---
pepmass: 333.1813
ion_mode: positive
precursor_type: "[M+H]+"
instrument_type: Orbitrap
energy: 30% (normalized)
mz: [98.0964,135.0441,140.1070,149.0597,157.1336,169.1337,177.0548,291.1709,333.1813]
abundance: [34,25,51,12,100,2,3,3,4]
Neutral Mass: 332.1736
Formula: C18H24N2O4
Precursor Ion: C18H25N2O4+
Fragments: 157.1336 C8H17N2O+, 140.1070 C8H14NO+, 98.0964 C6H12N+
Groups: amide; benzene ring; piperidine
Smiles: CC(=O)N1CCC(CNC(=O)CCc2cccc3c2OCO3)CC1
